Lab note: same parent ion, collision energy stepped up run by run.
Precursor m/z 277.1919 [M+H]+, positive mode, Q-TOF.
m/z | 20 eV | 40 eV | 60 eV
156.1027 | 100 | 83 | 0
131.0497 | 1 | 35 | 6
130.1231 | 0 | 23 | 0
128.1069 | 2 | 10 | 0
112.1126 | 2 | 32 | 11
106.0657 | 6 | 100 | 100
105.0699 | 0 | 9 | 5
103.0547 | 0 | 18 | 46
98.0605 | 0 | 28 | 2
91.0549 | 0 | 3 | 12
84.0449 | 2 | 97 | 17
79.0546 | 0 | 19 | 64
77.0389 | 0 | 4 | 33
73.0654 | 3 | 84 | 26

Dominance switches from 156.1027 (C8H14NO2+) to 106.0657 (C7H8N+) across the collision energy range.
Question: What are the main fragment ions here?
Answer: 156.1027 C8H14NO2+; 131.0497 C9H7O+; 130.1231 C7H16NO+; 112.1126 C7H14N+; 106.0657 C7H8N+; 103.0547 C8H7+; 98.0605 C5H8NO+; 91.0549 C7H7+
Question: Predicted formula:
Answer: C16H24N2O2
Question: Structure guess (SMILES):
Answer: CC1CN(C(=O)CC(N)c2ccccc2)CC(C)(C)O1
